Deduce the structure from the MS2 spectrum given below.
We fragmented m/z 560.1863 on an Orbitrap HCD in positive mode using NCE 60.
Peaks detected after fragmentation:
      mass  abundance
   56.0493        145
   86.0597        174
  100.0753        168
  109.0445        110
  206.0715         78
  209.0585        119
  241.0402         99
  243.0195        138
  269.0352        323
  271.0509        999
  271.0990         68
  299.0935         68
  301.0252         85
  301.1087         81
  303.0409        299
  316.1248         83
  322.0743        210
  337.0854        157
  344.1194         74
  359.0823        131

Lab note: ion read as [M+H]+, so M = 560.1863 - 1.0073 = 559.1790 Da.
Accurate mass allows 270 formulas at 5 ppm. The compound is C30H27ClFN5O3 (+0.7 ppm, 19 rings plus double bonds).
Interpreting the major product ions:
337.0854 C18H14ClN4O+, loss of C12H14FNO2
316.1248 C20H15FN3+, loss of C10H13ClN2O3
301.1087 C18H13N4O+, loss of C12H15ClFNO2
109.0445 C7H6F+, loss of C23H22ClN5O3; fluorobenzyl
100.0753 C5H10NO+, loss of C25H18ClFN4O2
86.0597 C4H8NO+, loss of C26H20ClFN4O2
56.0493 C3H6N+, loss of C27H22ClFN4O3
Parts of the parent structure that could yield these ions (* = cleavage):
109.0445 *Cc1cccc(F)c1
100.0753 *CC1COCCN1
86.0597 *C1COCCN1
It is Epertinib, C30H27ClFN5O3; SMILES string CC#CC(=NOCC1COCCN1)c1ccc2ncnc(Nc3ccc(OCc4cccc(F)c4)c(Cl)c3)c2c1.
